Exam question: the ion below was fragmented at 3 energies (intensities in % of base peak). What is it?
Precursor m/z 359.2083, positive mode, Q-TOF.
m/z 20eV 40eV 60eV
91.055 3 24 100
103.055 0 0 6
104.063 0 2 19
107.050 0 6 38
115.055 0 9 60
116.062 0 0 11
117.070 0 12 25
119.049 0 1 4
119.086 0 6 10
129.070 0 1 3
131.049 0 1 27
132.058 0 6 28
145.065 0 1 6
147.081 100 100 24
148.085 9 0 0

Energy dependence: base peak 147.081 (C10H11O+) at low CE -> 91.055 (C7H7+) at high CE.
Q: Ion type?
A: [M+H]+
Q: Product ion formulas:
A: 147.081 C10H11O+; 132.058 C7H6N3+; 131.049 C9H7O+; 119.086 C9H11+; 117.070 C9H9+; 116.062 C9H8+; 115.055 C9H7+; 107.050 C7H7O+
Q: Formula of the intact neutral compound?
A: C19H26N4O3
Q: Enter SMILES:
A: CCn1c(C2CC(OC)CN2CC=Cc2ccccc2OC)n[nH]c1=O
